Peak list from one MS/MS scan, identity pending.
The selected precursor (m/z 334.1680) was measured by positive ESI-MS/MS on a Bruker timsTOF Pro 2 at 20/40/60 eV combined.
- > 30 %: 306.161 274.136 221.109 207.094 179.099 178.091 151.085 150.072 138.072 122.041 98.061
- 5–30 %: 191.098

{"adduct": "[M+H]+", "neutral_mass": "333.1601", "precursor_ion": "C16H21FN5O2+", "fragments": "179.099 C10H12FN2+; 178.091 C10H11FN2+; 98.061 C5H8NO+", "formula": "C16H20FN5O2", "rdbe": "9", "groups": "amide; methoxy; aniline nitrogen; benzene ring; piperazine; aryl fluoride", "smiles": "COCc1cn(CC(=O)N2CCN(c3ccc(F)cc3)CC2)nn1", "name": "1-[4-(4-fluorophenyl)piperazin-1-yl]-2-[4-(methoxymethyl)-1H-1,2,3-triazol-1-yl]ethan-1-one"}
